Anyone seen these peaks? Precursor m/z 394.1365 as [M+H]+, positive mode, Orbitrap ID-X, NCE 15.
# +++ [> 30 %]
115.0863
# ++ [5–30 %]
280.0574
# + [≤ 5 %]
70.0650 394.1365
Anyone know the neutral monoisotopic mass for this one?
393.1293
Candidate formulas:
C17H23N5O2S2 (-0.2 ppm), C13H28FNO7S2 (+0.3 ppm), C11H20ClF4N7O2 (-2.8 ppm), C15H28N3O3PS2 (-4.4 ppm); 72 CHNOPSFCl formulas within 5 ppm
Formula:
C17H23N5O2S2
Identify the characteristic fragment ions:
70.0650 = pyrrolinium (proline/pyrrolidine immonium)
Equivalents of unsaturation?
9
Molecular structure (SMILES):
CC(C)(C)c1nc(-c2sc(NC(=O)N3CCCC3C(N)=O)nc2C)cs1
Name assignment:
A66
